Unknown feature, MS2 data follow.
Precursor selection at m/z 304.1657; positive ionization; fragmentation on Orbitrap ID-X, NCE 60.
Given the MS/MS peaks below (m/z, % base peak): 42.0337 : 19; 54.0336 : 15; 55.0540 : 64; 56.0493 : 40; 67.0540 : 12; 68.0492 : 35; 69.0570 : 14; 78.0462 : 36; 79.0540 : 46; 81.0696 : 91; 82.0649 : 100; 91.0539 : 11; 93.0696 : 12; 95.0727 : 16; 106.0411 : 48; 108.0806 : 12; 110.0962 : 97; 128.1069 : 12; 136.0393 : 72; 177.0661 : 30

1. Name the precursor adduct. [M+H]+
2. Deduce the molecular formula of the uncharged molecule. C16H21N3O3
3. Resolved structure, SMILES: CN(C(=O)Cc1ccc([N+](=O)[O-])cc1)C1CN2CCC1CC2
